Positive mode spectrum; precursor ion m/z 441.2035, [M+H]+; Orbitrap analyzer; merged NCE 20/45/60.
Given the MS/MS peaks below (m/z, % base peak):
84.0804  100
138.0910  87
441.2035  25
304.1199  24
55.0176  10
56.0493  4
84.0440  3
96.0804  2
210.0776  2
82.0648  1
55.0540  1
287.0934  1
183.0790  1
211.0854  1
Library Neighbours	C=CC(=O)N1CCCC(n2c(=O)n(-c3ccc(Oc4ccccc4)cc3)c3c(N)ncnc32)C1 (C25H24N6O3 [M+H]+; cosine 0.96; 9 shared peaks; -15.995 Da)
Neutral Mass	440.1961
Formula	C25H24N6O2
Class	Benzenoids > Benzene and substituted derivatives > Diphenylethers
Smiles	C=CC(=O)N1CCCC(n2nc(-c3ccc(Oc4ccccc4)cc3)c3c(N)ncnc32)C1
Name	Ibrutinib
